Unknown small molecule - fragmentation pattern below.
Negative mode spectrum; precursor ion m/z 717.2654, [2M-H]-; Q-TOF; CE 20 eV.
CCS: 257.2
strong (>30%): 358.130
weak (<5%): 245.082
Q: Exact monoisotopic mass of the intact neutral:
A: 359.1369
Q: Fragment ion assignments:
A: 358.130 C19H20NO6-
Q: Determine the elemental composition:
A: C19H21NO6
Q: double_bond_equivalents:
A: 10
Q: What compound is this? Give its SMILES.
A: c1c(C)ccc(OCc2ccc(C(=O)N3CCOCC3C(=O)O)o2)c1C
